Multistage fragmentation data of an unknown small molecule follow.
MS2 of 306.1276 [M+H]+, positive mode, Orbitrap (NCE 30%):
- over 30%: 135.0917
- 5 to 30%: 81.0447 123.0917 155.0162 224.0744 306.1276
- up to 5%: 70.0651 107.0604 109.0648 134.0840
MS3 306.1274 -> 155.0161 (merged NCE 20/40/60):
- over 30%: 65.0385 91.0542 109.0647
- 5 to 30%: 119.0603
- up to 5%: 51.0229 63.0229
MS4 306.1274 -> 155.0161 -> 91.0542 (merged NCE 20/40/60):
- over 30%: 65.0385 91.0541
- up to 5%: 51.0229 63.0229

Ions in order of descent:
C15H20N3O2S+ -(C8H13N3)-> C7H7O2S+ -(O2S)-> C7H7+
FORMULA: C15H19N3O2S
SMILES: Cc1cccc(S(=O)(=O)N2CCCCC2c2ccn[nH]2)c1
